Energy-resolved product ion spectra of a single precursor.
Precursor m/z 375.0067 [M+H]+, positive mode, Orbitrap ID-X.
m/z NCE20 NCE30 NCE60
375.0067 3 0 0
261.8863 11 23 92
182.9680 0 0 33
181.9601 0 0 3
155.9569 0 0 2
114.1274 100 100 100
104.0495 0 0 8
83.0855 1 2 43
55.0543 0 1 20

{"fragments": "261.8863 C7H6Br2N+, 182.9680 C7H6BrN+, 114.1274 C7H16N+, 83.0855 C6H11+, 55.0543 C4H7+", "formula": "C14H20Br2N2", "name": "bromhexine", "smiles": "c1c(Br)cc(CN(C)C2CCCCC2)c(N)c1Br"}
